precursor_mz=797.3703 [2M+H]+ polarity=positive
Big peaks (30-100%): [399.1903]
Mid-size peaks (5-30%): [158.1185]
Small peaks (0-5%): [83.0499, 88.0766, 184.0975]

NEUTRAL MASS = 398.1817
FORMULA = C20H25F3N2O3
FRAGMENTS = 158.1185 C8H16NO2+; 88.0766 C4H10NO+
GROUPS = urea, benzene ring, morpholine, trifluoromethyl
SMILES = CC1CN(C(=O)NC2CC(c3cccc(C(F)(F)F)c3)C2)CC2(CCOC2)O1
INSTRUMENT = Bruker timsTOF Pro 2
COLLISION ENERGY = 40 eV
CCS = 272.5
